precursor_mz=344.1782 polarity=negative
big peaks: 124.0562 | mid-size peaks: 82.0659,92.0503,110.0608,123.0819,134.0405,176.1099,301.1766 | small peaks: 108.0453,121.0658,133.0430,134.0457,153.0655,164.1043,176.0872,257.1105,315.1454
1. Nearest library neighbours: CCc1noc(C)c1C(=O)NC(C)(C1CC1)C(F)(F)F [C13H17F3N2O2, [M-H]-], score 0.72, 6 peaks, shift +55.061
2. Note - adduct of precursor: [M-H]-
3. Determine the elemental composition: C19H24FN3O2
4. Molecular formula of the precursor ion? C19H23FN3O2-
5. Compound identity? 3-[1-(4-fluoro-2-methylphenyl)piperidin-3-yl]-1,3-diazaspiro[4.4]nonane-2,4-dione
6. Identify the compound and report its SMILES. Cc1cc(F)ccc1N1CCCC(N2C(=O)NC3(CCCC3)C2=O)C1
7. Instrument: Bruker timsTOF Pro 2
8. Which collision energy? 60 eV
9. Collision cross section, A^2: 189.5
